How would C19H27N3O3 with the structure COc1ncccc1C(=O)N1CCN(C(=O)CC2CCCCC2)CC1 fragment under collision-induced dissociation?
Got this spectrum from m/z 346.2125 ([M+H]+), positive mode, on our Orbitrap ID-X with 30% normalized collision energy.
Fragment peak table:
(55.054,3),(97.101,13),(125.096,2),(136.039,100),(154.050,2),(222.124,40)
